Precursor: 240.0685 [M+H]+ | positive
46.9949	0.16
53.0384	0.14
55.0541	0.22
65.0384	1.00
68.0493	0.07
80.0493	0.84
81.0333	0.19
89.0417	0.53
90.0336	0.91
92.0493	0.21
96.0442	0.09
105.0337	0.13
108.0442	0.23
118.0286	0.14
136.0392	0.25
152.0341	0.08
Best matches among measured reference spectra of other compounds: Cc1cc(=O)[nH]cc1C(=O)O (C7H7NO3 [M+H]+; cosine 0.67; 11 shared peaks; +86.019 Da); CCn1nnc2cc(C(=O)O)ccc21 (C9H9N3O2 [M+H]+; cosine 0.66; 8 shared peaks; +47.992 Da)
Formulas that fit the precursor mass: C11H13NO3S (-1.6 ppm), C6H14ClN5OS (+1.9 ppm), C9H7F2N5O (-2.7 ppm); 6 CHNOPSFCl formulas within 5 ppm
What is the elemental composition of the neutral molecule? C11H13NO3S
Write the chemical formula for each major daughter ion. 105.0337 C7H5O+; 55.0541 C4H7+; 53.0384 C4H5+
Elucidated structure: c1ccc(C(=O)O)cc1N=S1(=O)CCCC1
Which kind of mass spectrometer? Orbitrap ID-X
Which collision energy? NCE 60
